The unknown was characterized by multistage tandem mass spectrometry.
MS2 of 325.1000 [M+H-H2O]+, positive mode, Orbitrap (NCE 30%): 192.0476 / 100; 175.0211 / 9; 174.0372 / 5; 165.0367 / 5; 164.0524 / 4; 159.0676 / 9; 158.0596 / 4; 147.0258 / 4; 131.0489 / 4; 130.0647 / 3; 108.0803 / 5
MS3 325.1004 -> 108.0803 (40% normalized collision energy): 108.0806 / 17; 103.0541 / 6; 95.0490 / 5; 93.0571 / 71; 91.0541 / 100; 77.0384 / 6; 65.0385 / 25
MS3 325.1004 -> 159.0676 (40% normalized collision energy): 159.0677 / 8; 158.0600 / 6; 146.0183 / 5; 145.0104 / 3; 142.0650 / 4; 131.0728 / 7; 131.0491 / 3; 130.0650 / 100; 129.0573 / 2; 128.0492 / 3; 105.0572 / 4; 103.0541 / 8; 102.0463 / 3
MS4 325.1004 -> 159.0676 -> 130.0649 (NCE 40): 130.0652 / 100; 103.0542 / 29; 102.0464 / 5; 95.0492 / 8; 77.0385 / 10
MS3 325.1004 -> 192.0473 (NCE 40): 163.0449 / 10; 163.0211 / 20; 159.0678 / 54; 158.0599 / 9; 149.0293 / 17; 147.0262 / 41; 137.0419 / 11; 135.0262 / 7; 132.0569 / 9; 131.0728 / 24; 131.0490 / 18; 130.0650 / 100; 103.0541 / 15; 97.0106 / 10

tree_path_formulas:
C18H17N2O2S+ -(C11H7NO2S)-> C7H10N+
C18H17N2O2S+ -(C8H8NOS)-> C10H9NO+ -(CHO)-> C9H8N+
C18H17N2O2S+ -(C8H7NO)-> C10H10NOS+
What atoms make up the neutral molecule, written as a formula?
C18H18N2O3S
Annotated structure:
Cc1ccccc1NC(=O)NCC(O)c1ccc(-c2ccco2)s1
